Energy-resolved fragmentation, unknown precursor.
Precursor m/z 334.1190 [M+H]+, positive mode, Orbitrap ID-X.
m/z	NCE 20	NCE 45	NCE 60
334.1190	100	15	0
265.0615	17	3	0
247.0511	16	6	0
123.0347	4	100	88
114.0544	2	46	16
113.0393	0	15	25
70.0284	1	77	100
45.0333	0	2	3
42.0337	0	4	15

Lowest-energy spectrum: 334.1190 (C16H17FN3O4+) on top. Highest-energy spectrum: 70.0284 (C3H4NO+) on top.
Which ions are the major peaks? 247.0511 C12H8FN2O3+; 114.0544 C5H8NO2+; 70.0284 C3H4NO+; 42.0337 C2H4N+
Formula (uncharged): C16H16FN3O4
Predicted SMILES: c1(OC)cc(=O)n(-c2ccc(F)cc2)nc1C(=O)N1CCOCC1
